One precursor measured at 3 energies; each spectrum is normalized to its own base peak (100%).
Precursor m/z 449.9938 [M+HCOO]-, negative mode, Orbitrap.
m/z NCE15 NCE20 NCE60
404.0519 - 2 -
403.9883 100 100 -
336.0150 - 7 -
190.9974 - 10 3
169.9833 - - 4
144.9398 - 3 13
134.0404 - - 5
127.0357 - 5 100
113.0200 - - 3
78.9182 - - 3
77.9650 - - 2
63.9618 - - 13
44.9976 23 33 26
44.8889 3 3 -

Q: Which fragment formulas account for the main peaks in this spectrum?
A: 403.9883 C14H13BrF2N3O2S-, 63.9618 O2S-
Q: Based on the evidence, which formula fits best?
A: C14H14BrF2N3O2S
Q: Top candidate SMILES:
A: O=S(=O)(Cc1cc(F)ccc1F)N1CC(Cn2cc(Br)cn2)C1
